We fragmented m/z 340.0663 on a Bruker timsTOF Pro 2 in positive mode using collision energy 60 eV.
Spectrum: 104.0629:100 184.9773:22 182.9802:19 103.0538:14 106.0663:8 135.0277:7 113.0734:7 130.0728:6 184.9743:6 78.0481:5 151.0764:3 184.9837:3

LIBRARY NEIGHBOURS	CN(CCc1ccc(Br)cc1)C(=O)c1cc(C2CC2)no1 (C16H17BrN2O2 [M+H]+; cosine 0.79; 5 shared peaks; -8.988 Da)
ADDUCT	[M+H]+
FORMULA	C14H18BrN3O2
FRAGMENTS	182.9802 C8H8Br+; 104.0629 C8H8+; 103.0538 C8H7+
SMILES	CC(C(=O)NC1CCN(C(N)=O)C1)c1ccc(Br)cc1
